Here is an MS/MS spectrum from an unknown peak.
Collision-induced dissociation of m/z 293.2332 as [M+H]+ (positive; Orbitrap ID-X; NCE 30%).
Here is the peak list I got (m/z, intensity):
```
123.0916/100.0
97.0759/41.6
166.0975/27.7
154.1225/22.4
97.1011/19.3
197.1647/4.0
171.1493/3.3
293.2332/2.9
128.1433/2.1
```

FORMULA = C16H28N4O
SMILES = Cc1c(C(C)NC(=O)N(C)CC2CCCCC2)cnn1C
